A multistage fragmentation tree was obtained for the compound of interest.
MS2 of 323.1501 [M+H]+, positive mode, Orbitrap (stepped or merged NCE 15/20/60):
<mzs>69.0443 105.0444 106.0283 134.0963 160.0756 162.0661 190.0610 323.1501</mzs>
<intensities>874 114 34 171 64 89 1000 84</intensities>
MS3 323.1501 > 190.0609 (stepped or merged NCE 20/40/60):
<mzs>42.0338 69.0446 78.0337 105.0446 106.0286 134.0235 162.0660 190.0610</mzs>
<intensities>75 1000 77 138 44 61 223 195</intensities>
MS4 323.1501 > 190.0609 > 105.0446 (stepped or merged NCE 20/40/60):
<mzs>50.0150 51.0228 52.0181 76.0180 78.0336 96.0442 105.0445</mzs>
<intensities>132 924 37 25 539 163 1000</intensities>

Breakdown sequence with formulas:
C18H19N4O2+ -(C9H11N)-> C9H8N3O2+ -(C3H3NO2)-> C6H5N2+
1. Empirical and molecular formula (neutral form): C18H18N4O2
2. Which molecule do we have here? 2-METHYL-1-{1-[(5-METHYL-1,2,4-OXADIAZOL-3-YL)METHYL]-1H-PYRROLE-2-CARBONYL}-2,3-DIHYDRO-1H-INDOLE
3. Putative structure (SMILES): c12ccccc1CC(C)N2C(=O)c1cccn1Cc1noc(C)n1
